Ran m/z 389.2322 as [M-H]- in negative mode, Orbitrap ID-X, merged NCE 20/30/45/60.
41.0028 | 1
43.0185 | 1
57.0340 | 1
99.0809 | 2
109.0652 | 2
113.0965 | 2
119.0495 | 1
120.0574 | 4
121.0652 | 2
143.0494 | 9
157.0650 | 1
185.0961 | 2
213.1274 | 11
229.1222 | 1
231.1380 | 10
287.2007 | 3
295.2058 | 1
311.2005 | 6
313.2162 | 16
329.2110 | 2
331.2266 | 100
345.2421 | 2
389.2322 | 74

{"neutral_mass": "390.2406", "formula": "C23H34O5", "fragments": "331.2266 C21H31O3-; 313.2162 C21H29O2-; 213.1274 C15H17O-", "class": "Benzene and substituted derivatives / Phenoxyacetic acid derivatives", "smiles": "CCCCCC(O)CCC1C(O)CC2Cc3c(cccc3OCC(=O)O)CC21", "name": "Treprostinil"}
